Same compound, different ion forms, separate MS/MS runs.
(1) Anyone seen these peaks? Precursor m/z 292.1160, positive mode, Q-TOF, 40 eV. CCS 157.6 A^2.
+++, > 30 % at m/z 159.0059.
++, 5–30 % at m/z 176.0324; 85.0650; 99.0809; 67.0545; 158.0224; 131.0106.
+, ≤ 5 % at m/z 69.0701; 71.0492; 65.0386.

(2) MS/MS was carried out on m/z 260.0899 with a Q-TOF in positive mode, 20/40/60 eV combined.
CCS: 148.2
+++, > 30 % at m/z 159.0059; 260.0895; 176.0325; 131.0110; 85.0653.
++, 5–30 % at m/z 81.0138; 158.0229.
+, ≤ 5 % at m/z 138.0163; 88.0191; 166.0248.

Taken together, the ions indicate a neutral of 291.1087 from 292.1160 as [M+H]+; 291.1088 from 260.0899 as [M+H-CH3OH]+.
Determine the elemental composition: C13H16F3NO3. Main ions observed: from the [M+H-CH3OH]+ precursor, 176.0325 C7H5F3NO+, 159.0059 C7H2F3O+, 131.0110 C6H2F3+, 85.0653 C5H9O+. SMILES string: O=C(NC(C)(CCO)COC)c1cc(F)c(F)cc1F. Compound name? 2,4,5-trifluoro-N-(4-hydroxy-1-methoxy-2-methylbutan-2-yl)benzamide.
